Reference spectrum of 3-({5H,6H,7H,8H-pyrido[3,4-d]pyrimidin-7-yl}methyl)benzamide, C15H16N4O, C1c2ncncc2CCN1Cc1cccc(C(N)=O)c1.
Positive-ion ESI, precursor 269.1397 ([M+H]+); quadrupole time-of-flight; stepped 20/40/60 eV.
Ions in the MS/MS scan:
(77.040 8); (79.056 7); (80.052 3); (91.056 31); (106.066 19); (107.063 9); (119.050 100); (134.062 74); (252.114 29); (269.141 37)
